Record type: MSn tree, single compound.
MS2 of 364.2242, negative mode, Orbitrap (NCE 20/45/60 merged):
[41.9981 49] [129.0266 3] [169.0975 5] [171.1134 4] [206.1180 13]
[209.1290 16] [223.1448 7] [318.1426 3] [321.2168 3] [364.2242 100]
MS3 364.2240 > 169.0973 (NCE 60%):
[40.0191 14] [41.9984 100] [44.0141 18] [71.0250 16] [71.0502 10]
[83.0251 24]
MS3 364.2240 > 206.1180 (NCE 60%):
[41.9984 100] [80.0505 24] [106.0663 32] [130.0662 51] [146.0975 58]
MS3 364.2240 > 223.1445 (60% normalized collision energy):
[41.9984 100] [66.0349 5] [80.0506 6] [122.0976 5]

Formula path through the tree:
C19H30N3O4- -(C11H17NO2)-> C8H13N2O2-
C19H30N3O4- -(C7H14N2O2)-> C12H16NO2-
C19H30N3O4- -(C7H11NO2)-> C12H19N2O2-
State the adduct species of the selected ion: [M-H]-. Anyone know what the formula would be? C19H31N3O4. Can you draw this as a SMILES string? CC1CC(C)(C)CC2(C1)NC(=O)N(CC(=O)NC(C)(CO)C1CC1)C2=O.
